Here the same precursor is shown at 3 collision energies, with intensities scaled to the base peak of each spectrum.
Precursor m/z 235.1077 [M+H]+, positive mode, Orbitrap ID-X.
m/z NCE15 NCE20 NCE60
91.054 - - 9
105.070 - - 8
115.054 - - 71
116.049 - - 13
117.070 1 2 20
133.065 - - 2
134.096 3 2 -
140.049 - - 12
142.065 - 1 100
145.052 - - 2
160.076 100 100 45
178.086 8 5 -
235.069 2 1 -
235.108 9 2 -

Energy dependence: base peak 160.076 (C10H10NO+) at low CE -> 142.065 (C10H8N+) at high CE.
1. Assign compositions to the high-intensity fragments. 160.076 C10H10NO+; 142.065 C10H8N+; 140.049 C10H6N+; 117.070 C9H9+; 116.049 C8H6N+; 115.054 C9H7+
2. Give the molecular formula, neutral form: C12H14N2O3
3. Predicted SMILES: O=C(O)CNC(=O)N1CCc2ccccc2C1
4. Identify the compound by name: 2-[(1,2,3,4-tetrahydroisoquinoline-2-carbonyl)amino]acetic acid
